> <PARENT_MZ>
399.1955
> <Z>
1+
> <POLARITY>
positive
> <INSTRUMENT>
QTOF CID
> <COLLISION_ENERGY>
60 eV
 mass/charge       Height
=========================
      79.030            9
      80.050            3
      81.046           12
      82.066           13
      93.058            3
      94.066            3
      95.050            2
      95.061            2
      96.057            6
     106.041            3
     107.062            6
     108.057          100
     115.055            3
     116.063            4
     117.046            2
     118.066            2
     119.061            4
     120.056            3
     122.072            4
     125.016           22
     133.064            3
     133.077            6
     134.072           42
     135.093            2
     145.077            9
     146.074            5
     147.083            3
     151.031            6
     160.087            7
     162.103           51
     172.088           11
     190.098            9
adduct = [M+H]+
formula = C22H27ClN4O
smiles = N1(C(=O)C2CCN(c3cnccn3)CC2)CCCCCC1c1ccc(Cl)cc1
